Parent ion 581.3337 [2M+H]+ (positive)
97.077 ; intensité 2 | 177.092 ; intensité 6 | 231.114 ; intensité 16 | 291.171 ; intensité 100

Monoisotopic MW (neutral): 290.1630
Assigned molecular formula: C16H22N2O3
Interpreted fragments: 291.171 C16H23N2O3+; 231.114 C13H15N2O2+; 177.092 C11H13O2+
2D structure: CC(C)OCc1ccc(C(=O)N2CCNC(=O)CC2)cc1
Proper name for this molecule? 1-{4-[(propan-2-yloxy)methyl]benzoyl}-1,4-diazepan-5-one
MS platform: Bruker timsTOF Pro 2
CE: 20 eV
Collision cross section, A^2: 229.7
